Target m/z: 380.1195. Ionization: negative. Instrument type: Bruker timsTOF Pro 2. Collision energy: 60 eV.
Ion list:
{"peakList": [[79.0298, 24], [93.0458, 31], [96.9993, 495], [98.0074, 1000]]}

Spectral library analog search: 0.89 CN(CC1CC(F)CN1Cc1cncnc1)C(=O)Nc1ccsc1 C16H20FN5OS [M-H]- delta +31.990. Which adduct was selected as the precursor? [M+HCOO]-. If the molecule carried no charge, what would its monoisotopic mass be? 335.1216. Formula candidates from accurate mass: C15H18FN5OS (-0.9 ppm), C16H19FN3O2P (+4.2 ppm), C20H18ClN3 (+7.1 ppm), C9H20F3N5O3S (-7.8 ppm), C12H22N3O6P (-9.9 ppm); 59 CHNOPSFCl formulas within 10 ppm. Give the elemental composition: C15H18FN5OS. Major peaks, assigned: 98.0074 C4H4NS-, 96.9993 C4H3NS-, 93.0458 C5H5N2-. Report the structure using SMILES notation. O=C(NCC1CC(F)CN1Cc1cncnc1)Nc1ccsc1.
